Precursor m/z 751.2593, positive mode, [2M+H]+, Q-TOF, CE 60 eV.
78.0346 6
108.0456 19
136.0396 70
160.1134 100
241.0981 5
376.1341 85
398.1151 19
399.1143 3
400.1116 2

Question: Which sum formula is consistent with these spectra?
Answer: C18H21N3O4S
Question: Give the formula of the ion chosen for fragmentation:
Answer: C36H43N6O8S2+
Question: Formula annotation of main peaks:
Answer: 136.0396 C7H6NO2+, 108.0456 C6H6NO+, 78.0346 C5H4N+
Question: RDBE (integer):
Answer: 10
Question: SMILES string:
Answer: O=S(=O)(c1ccc(CNC(=O)c2ncccc2OC)cc1)N1CCCC1
